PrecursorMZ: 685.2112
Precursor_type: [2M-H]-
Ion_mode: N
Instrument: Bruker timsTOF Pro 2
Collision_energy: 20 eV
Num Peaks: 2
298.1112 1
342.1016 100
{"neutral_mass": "343.1090", "formula": "C15H21NO6S", "groups": "carboxylic acid, sulfonamide, benzene ring, pyrrolidine", "name": "1-(3,4-diethoxybenzenesulfonyl)pyrrolidine-3-carboxylic acid", "smiles": "c1cc(S(=O)(=O)N2CCC(C(=O)O)C2)cc(OCC)c1OCC"}
